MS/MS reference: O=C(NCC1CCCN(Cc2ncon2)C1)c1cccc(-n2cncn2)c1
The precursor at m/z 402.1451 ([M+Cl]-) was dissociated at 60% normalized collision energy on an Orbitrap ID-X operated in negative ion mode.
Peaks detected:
S, > 30 % at m/z 44.9977, 69.0088 [C2HN2O-].
M, 5–30 % at m/z 117.0454.
